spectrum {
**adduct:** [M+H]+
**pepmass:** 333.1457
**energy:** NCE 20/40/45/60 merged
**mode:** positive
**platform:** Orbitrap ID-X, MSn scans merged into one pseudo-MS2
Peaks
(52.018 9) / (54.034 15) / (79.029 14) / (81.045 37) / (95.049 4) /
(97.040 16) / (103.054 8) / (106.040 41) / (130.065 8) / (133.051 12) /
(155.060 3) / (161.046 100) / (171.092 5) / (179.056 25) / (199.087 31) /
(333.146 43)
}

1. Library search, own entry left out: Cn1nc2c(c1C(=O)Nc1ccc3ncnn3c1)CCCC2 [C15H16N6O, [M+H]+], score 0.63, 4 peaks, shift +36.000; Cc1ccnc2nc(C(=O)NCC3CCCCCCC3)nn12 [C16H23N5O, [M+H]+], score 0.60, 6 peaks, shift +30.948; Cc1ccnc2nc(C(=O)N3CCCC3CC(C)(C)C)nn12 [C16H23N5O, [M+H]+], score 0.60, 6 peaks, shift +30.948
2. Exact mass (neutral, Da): 332.1386
3. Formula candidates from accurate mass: C18H16N6O (-0.4 ppm), C12H23F3N2O3S (+0.8 ppm), C18H24N2S2 (+1.0 ppm), C16H26FO2PS (+2.7 ppm), C17H20N2O5 (+3.6 ppm); 30 CHNOPSFCl formulas within 5 ppm
4. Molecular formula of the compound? C18H16N6O
5. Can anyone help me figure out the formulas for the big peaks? 199.087 C12H11N2O+, 171.092 C11H11N2+, 161.046 C7H5N4O+, 133.051 C6H5N4+, 81.045 C4H5N2+, 79.029 C4H3N2+
6. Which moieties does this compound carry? amide, benzene ring, imidazole, pyrazole, pyrimidine
7. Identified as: 4-(3,5-dimethyl-1H-pyrazol-1-yl)-N-{imidazo[1,2-a]pyrimidin-2-yl}benzamide
8. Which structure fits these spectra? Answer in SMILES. Cc1cc(C)n(-c2ccc(C(=O)Nc3cn4cccnc4n3)cc2)n1
